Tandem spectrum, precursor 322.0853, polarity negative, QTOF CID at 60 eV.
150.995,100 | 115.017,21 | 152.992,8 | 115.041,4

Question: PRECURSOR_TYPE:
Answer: [M-H]-
Question: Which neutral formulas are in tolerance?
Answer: C16H18ClNO4 (+0.4 ppm), C11H18FN3O5S (-7.9 ppm), C19H14FNO3 (-9.9 ppm); 64 CHNOPSFCl formulas within 10 ppm
Question: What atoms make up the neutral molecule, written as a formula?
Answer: C16H18ClNO4
Question: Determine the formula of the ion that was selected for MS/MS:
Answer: C16H17ClNO4-
Question: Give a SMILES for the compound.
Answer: COC1(CNC(=O)c2cc3cc(Cl)ccc3o2)CCOCC1
